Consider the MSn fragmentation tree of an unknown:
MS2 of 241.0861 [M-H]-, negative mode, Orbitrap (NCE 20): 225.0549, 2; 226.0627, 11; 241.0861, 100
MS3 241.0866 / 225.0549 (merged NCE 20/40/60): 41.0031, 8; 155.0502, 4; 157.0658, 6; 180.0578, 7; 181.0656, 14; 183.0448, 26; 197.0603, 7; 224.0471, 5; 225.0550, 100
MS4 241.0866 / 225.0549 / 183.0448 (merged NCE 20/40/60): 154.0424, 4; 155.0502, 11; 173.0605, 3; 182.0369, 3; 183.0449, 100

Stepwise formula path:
C15H13O3-, minus CH4 gives C14H9O3-, minus C2H2O gives C12H7O2-
1. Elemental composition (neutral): C15H14O3
2. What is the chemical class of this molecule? Stilbenes
3. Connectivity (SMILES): COc1cc(O)cc(C=Cc2cccc(O)c2)c1
4. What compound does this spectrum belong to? Thunalbene
